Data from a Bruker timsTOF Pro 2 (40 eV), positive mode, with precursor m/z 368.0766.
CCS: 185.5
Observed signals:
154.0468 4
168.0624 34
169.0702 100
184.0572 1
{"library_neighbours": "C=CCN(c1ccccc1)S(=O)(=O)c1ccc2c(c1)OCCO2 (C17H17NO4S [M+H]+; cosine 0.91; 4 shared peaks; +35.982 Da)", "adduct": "[M+H]+", "neutral_mass": "367.0690", "formula": "C17H15F2NO4S", "smiles": "C1Cc2c(F)cc(F)cc2N(S(=O)(=O)c2ccc(C)c(C(=O)O)c2)C1"}
